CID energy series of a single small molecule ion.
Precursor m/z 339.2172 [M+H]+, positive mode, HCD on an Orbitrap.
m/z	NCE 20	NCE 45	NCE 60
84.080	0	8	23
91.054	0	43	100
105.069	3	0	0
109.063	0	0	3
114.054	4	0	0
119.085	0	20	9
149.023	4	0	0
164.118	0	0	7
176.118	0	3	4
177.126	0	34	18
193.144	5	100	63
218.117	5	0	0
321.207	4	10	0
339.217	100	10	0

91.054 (C7H7+) becomes the base peak at high energy, while 339.217 (C20H27N4O+) holds that role at low energy.
FRAGMENTS: 321.207 C20H25N4+; 193.144 C10H17N4+; 177.126 C10H15N3+; 119.085 C9H11+; 91.054 C7H7+; 84.080 C5H10N+
FORMULA: C20H26N4O
SMILES: C(NC(=O)C(CC)c1ccccc1)c1nccc(N2CCCCC2)n1
